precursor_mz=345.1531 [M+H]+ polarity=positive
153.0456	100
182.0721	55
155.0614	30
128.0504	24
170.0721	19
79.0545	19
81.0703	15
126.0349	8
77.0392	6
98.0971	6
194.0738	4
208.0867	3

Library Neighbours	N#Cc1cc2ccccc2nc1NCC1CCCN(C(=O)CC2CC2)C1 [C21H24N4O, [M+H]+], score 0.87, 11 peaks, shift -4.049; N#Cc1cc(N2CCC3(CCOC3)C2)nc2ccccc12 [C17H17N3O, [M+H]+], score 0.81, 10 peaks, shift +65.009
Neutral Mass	344.1449
Formula	C18H18F2N4O
Smiles	CC1CC(CNc2nc3ccccc3cc2C#N)CN1C(=O)C(F)F
Instrument	Bruker timsTOF Pro 2
Collision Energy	60 eV
Ccs	177.2
